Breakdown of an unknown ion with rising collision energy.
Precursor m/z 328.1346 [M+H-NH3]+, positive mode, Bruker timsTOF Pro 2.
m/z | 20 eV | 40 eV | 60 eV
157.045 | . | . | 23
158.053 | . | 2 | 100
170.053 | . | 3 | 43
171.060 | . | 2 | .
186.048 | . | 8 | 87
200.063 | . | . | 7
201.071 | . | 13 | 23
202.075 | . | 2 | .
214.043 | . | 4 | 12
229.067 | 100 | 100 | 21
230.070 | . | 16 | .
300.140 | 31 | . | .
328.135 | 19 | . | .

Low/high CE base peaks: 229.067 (C14H10FO2+) / 158.053 (C11H7F+).
Major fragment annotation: 300.140 C18H19FNO2+; 229.067 C14H10FO2+; 214.043 C13H7FO2+; 201.071 C13H10FO+; 186.048 C12H7FO+; 170.053 C12H7F+; 158.053 C11H7F+; 157.045 C11H6F+
Neutral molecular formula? C19H21FN2O3
Identified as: 3-({3-fluoro-4'-methoxy-[1,1'-biphenyl]-4-yl}formamido)-2,2-dimethylpropanamide
Proposed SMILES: COc1ccc(-c2ccc(C(=O)NCC(C)(C)C(N)=O)c(F)c2)cc1
